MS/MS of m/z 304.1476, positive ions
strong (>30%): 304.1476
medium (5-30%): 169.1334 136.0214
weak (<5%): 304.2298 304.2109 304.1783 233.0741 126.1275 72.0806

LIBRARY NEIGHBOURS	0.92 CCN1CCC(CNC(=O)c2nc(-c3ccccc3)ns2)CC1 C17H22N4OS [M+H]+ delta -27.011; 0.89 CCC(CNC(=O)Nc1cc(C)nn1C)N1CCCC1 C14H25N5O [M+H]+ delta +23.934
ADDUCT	[M+H]+
NEUTRAL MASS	303.1405
CANDIDATE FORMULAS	C16H21N3OS (-0.7 ppm), C11H24F2NO4P (-2.6 ppm), C11H21F4N3S (+3.6 ppm); 14 CHNOPSFCl formulas within 5 ppm
FORMULA	C16H21N3OS
NEUTRAL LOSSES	C4H9N (pyrrolidine) to 233.0741
SMILES	O=C(NCCCCN1CCCC1)c1nc2ccccc2s1
INSTRUMENT	Orbitrap ID-X
COLLISION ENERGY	20% (normalized)
